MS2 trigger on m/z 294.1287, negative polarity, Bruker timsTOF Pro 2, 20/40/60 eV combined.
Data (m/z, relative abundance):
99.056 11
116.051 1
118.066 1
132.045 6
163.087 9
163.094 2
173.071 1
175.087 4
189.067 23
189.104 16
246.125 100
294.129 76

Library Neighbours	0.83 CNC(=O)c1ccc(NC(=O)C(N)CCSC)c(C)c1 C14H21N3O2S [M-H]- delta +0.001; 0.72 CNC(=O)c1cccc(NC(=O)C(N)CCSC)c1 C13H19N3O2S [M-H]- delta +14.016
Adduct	[M-H]-
Candidate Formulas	C14H21N3O2S (+1.8 ppm), C19H18FNO (-4.3 ppm), C16H19F2NO2 (-8.2 ppm); 23 CHNOPSFCl formulas within 10 ppm
Formula	C14H21N3O2S
Smiles	CNC(=O)c1ccc(C)c(NC(=O)C(N)CCSC)c1
